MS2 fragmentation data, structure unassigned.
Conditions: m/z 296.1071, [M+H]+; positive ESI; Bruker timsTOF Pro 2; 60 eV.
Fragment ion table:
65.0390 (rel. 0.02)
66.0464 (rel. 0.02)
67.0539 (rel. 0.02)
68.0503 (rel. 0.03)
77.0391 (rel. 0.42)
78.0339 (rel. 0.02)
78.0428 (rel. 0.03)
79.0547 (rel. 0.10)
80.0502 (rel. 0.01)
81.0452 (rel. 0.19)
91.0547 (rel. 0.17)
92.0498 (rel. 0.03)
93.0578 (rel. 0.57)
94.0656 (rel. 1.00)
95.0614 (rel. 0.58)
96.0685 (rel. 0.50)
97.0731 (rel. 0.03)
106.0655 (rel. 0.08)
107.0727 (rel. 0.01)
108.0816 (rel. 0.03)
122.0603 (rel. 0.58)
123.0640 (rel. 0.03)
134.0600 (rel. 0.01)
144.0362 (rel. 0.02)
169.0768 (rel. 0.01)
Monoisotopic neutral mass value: 295.0991
The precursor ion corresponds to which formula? C13H18N3O3S+
Identify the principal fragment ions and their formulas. 122.0603 C7H8NO+; 96.0685 C5H8N2+; 95.0614 C5H7N2+; 94.0656 C6H8N+; 93.0578 C6H7N+
Deduce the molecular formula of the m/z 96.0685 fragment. C5H8N2+
Proposed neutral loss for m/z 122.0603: C6H10N2O2S
Identify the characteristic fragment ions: 77.0391 = phenyl
Formula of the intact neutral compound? C13H17N3O3S
Degrees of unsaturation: 7
Please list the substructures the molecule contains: methoxy; aniline nitrogen; sulfonamide; benzene ring; pyrazole
Structural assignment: COc1ccc(C)cc1NS(=O)(=O)c1cn(C)nc1C
